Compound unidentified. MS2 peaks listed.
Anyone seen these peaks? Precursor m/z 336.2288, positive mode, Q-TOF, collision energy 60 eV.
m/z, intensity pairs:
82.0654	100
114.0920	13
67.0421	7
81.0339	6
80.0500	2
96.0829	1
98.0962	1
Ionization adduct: [M+H]+. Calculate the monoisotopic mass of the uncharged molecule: 335.2209. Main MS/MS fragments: 114.0920 C6H12NO+, 82.0654 C5H8N+, 81.0339 C5H5O+, 67.0421 C4H5N+. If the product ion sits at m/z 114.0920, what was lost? C12H18N2O2. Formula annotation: C18H29N3O3. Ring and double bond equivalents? 6. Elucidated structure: COC1CC(C(=O)N(Cc2ccco2)C2CCN(C)CC2)N(C)C1.
